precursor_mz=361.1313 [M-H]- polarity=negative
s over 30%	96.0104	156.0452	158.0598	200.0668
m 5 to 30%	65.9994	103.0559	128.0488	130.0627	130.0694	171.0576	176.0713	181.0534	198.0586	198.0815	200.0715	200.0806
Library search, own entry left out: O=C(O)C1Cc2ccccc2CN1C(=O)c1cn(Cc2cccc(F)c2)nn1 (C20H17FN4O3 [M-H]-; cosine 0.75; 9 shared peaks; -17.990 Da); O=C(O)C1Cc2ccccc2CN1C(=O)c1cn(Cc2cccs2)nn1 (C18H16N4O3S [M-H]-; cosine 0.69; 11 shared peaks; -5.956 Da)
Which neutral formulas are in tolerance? C14H24Cl2N6O (-0.8 ppm), C20H18N4O3 (+1.9 ppm), C17H22N4O3S (-7.4 ppm); 97 CHNOPSFCl formulas within 10 ppm
Suggest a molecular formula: C20H18N4O3
Major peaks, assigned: 156.0452 C10H6NO-; 96.0104 C4H2NO2-; 65.9994 C3NO-
Functional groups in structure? carboxylic acid; amide; benzene ring
Proposed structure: OC(=O)C1Cc2ccccc2CN1C(=O)c1cn(Cc2ccccc2)nn1
Instrument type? Bruker timsTOF Pro 2
Energy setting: 60 eV
CCS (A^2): 188.6
